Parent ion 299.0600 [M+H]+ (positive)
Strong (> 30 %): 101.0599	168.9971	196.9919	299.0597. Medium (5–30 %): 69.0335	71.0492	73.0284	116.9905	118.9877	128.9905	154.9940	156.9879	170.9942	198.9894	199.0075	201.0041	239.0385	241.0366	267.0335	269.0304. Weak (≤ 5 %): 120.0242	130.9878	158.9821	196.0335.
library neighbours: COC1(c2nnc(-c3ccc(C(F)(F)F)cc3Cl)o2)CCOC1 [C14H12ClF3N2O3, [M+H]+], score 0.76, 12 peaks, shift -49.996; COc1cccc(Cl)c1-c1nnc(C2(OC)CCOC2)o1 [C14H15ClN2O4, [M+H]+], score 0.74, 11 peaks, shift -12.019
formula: C13H12ClFN2O3
rdbe: 8
groups: methoxy; benzene ring; aryl fluoride; aryl chloride
smiles: o1c(-c2ccc(F)cc2Cl)nnc1C1(OC)CCOC1
instrument: Bruker timsTOF Pro 2
collision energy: stepped 20/40/60 eV
ccs: 161.9
